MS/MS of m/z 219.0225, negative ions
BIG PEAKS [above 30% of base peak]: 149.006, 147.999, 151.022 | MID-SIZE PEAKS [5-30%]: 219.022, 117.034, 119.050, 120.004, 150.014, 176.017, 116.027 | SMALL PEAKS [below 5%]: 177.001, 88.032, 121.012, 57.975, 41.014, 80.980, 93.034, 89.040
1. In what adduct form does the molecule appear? [M-H]-
2. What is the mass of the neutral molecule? 220.0306
3. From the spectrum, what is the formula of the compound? C10H8N2O2S
4. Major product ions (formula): 151.022 C8H7OS-; 149.006 C8H5OS-; 147.999 C8H4OS-; 119.050 C8H7O-; 117.034 C8H5O-
5. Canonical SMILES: NC1=NC(=O)C(=Cc2ccc(O)cc2)S1
6. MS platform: Orbitrap ID-X, MSn scans merged into one pseudo-MS2
7. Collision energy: merged NCE 20/30/40/60
